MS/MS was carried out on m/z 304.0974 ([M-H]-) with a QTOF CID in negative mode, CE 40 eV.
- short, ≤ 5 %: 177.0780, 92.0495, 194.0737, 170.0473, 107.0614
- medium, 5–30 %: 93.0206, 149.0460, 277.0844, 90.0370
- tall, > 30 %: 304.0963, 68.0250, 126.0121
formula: C14H16ClN5O
smiles: n1n[nH]cc1C(=O)NC1CCCN(c2ccccc2Cl)C1
